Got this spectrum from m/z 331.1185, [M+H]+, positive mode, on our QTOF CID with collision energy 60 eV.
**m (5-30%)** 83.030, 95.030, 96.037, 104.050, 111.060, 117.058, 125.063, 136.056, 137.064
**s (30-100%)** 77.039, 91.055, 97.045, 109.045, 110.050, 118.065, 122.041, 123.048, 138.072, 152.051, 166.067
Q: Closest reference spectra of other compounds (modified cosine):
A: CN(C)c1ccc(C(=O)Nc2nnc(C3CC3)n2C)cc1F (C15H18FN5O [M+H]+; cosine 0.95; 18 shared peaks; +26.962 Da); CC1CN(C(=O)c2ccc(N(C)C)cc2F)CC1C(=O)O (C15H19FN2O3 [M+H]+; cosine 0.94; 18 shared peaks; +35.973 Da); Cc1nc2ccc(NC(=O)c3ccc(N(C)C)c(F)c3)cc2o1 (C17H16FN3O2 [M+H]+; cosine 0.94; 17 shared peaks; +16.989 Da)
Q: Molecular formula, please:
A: C14H14F4N4O
Q: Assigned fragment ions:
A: 166.067 C9H9FNO+; 152.051 C8H7FNO+; 138.072 C8H9FN+; 109.045 C7H6F+; 97.045 C6H6F+
Q: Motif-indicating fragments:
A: 109.045 = fluorobenzyl
Q: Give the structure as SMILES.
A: CN(C)c1ccc(C(=O)Nc2cnn(CC(F)(F)F)c2)cc1F
